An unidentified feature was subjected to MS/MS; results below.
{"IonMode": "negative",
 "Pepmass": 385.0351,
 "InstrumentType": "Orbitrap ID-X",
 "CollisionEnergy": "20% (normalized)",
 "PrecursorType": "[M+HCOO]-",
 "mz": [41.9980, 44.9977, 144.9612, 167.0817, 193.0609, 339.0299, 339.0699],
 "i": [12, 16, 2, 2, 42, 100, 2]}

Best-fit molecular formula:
C15H14Cl2N2O3
Annotated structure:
O=C(NCCCNC(=O)c1cc(Cl)ccc1Cl)c1ccco1
Which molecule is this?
N-{3-[(2,5-dichlorobenzoyl)amino]propyl}-2-furamide
